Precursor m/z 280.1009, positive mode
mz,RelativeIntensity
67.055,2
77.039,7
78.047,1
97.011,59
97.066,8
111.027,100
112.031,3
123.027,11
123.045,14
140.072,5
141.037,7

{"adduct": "[M+H]+", "formula": "C14H17NO3S", "rdbe": "7", "smiles": "Cc1cc(C(=O)NC(CCO)c2cccs2)c(C)o1", "instrument": "Bruker timsTOF Pro 2", "collision_energy": "40 eV", "ccs": "236.7"}
